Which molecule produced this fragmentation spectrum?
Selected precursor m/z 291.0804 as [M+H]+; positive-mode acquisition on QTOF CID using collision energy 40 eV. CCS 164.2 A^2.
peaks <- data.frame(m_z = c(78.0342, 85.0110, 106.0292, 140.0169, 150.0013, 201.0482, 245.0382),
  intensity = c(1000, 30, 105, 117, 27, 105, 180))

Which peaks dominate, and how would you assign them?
245.0382 C12H9N2O2S+; 140.0169 C6H6NOS+; 78.0342 C5H4N+
Which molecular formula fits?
C14H14N2O3S
Structural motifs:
ester, amide, pyridine, thiophene
Resolved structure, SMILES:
CCOC(=O)c1sc(NC(=O)c2ccccn2)cc1C
Title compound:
ethyl 3-methyl-5-(pyridine-2-amido)thiophene-2-carboxylate
